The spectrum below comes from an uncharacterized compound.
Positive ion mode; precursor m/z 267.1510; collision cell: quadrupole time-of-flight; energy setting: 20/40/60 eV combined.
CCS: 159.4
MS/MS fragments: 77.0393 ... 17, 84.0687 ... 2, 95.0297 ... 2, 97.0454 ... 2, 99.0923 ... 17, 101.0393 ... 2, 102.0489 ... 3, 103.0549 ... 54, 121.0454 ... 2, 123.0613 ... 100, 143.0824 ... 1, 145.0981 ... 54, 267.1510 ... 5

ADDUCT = [M+H]+
FORMULA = C14H19FN2O2
GROUPS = carboxylic acid; tertiary amine; benzene ring; piperazine; aryl fluoride
SMILES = CC(c1ccc(F)cc1)N1CCN(CC(=O)O)CC1
